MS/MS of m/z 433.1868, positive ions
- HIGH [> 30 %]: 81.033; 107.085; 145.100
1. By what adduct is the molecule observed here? [M+H]+
2. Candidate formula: C23H28O8
3. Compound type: Lipids and lipid-like molecules / Prenol lipids
4. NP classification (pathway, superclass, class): Terpenoids / Diterpenoids
5. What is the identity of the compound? Salvinorin A
6. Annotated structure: O=C(C)OC1CC(C(=O)OC)C2(C)CCC3C(=O)OC(c4ccoc4)CC3(C)C2C1=O
7. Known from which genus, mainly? Salvia
8. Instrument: Orbitrap ID-X
9. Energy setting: NCE 60%
